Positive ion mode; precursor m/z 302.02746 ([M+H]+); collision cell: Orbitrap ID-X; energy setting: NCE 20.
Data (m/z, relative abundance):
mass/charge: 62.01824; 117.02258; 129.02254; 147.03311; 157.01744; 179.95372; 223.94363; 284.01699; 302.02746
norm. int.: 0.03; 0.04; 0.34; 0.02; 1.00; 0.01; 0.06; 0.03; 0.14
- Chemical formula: C10H9ClFN5OS
- Structure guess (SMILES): Nc1nc(SCC(=O)Nc2ccc(F)c(Cl)c2)n[nH]1
